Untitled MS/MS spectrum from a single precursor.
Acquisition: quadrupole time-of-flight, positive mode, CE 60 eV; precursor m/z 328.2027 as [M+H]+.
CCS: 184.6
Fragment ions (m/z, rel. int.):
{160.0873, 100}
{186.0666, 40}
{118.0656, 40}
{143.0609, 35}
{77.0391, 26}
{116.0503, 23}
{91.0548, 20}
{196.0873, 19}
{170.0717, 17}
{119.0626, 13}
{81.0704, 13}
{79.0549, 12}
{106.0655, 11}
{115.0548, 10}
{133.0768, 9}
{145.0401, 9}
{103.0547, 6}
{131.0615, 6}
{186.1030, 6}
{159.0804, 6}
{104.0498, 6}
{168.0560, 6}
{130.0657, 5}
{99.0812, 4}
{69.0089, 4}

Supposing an [M+H]+ ion, M works out to 328.2027 - 1.0073 = 327.1954 Da.
Mass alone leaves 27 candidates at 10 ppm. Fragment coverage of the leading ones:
C12H25N9S +0.2 ppm, 66%
C19H25N3O2 +2.3 ppm, 97%
C12H22FN9O +7.0 ppm, 70%
C14H23F2N7 -8.8 ppm, 66%
C17H24F3N3 +9.8 ppm, 75%
Checked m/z 145.0401 again - fits C8H5N2O+ under C19H25N3O2, nothing fits under C17H24F3N3.
Top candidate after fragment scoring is C19H25N3O2 at +2.3 ppm with RDBE 9.
Assigned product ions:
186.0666 C10H8N3O+, loss of C9H18O
160.0873 C9H10N3+, loss of C10H16O2
143.0609 C9H7N2+, loss of C10H19NO2
91.0548 C7H7+, loss of C12H19N3O2
77.0391 C6H5+, loss of C13H21N3O2; phenyl
Give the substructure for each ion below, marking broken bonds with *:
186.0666 *C(=O)Nc1cc(-c2ccccc2)nn1*
160.0873 *Nc1cc(-c2ccccc2)nn1*
143.0609 *c1cc(-c2ccccc2)nn1*
77.0391 *c1ccccc1
Solution: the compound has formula C19H25N3O2 and SMILES CC1OCCCC1C(=O)Nc1cc(-c2ccccc2)nn1C(C)C.
